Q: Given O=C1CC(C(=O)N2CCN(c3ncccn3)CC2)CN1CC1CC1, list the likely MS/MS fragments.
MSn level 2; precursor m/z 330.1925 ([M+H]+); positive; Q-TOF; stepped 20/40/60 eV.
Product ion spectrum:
**abundant [30-100%]** 122.072,148.088,247.120,276.146,330.193
**less abundant [5-30%]** 84.081,126.055,138.056,149.085,165.114,259.120,288.147,301.167
**low abundance [0-5%]** 133.064,163.098,219.125
Ion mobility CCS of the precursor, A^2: 170.9
